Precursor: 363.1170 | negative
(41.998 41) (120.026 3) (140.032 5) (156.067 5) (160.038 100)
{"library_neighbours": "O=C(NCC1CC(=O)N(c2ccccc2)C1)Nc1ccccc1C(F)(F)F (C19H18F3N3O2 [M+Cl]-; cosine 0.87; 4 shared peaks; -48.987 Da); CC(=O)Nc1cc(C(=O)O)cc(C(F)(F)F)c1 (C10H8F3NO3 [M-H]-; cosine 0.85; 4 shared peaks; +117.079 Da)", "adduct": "[M+HCOO]-", "neutral_mass": "318.1191", "formula": "C14H17F3N2O3", "fragments": "160.038 C7H5F3N-, 156.067 C7H10NO3-, 140.032 C7H4F2N-, 120.026 C7H3FN-, 41.998 CNO-", "smiles": "O=C(NCC1(O)CCOCC1)Nc1ccccc1C(F)(F)F", "instrument": "Orbitrap ID-X", "collision_energy": "NCE 60%"}
